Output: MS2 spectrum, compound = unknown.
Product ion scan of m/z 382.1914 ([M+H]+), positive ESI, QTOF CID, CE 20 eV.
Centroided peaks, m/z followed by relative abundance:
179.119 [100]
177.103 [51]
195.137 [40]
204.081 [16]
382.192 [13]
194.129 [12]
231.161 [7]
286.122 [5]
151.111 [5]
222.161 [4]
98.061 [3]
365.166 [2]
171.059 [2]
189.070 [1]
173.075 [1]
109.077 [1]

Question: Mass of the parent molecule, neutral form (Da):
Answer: 381.1835
Question: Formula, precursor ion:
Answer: C17H28N5O3S+
Question: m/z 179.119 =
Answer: C10H15N2O+
Question: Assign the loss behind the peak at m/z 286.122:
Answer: C5H8N2
Question: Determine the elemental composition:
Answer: C17H27N5O3S
Question: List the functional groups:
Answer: sulfonamide; imidazole; pyrazole
Question: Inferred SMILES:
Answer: CCn1cc(C2OCCCC2NS(=O)(=O)c2cn(CC(C)C)cn2)cn1
